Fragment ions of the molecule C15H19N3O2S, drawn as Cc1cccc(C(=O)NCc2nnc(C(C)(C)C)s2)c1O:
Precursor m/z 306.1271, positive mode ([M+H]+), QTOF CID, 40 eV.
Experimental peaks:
{"peak_list": [[77.0398, 6, "C6H5+"], [79.0552, 6, "C6H7+"], [87.0024, 6, "C2H3N2S+"], [107.0503, 7, "C7H7O+"], [127.0582, 2], [135.0447, 100, "C8H7O2+"], [143.0647, 62, "C6H11N2S+"], [172.0913, 40, "C7H14N3S+"]]}
Ion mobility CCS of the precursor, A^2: 176.0
